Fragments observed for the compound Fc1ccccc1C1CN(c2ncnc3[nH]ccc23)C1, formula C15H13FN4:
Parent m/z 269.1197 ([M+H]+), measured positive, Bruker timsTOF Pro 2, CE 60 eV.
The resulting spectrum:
over 30%: 118.040 [C6H4N3+]
5 to 30%: 83.030; 91.029; 93.045; 109.045 [C7H6F+]; 115.055 [C9H7+]; 133.045 [C9H6F+]; 147.067 [C7H7N4+]; 159.067 [C8H7N4+]
up to 5%: 64.019; 89.039 [C7H5+]; 107.049; 120.056 [C6H6N3+]
CCS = 160.3
